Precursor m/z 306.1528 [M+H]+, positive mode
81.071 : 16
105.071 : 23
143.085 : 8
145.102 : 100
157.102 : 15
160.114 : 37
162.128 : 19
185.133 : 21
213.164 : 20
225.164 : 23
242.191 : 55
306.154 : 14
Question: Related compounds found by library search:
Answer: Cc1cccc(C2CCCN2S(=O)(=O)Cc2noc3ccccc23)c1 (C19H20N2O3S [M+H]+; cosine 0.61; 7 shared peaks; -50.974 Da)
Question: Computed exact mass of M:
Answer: 305.1449
Question: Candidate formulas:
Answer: C14H24FNO3S (-1.9 ppm), C17H23NO2S (+1.9 ppm), C13H23NO7 (-6.3 ppm); 25 CHNOPSFCl formulas within 10 ppm
Question: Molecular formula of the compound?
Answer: C17H23NO2S
Question: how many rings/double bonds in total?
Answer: 7
Question: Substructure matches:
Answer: sulfonamide; benzene ring
Question: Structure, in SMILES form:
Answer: Cc1cccc(C2C(C)CN2S(=O)(=O)CC2CC23CC3)c1
Question: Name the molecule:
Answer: 3-methyl-2-(3-methylphenyl)-1-({spiro[2.2]pentan-1-yl}methanesulfonyl)azetidine
Question: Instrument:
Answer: Bruker timsTOF Pro 2
Question: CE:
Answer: 20 eV
Question: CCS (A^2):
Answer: 258.0
